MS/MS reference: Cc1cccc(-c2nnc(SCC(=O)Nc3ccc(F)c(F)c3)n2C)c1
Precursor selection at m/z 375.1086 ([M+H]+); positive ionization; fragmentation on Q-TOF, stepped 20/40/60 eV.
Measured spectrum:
big peaks (> 30 %): [118.0657; 119.0496; 132.0814; 246.0704; 375.1091]
mid-size peaks (5–30 %): [91.0546; 115.0545; 117.0703; 140.0308; 142.0468; 145.0767; 173.0717; 174.1031; 204.0599; 206.0734; 248.0677]
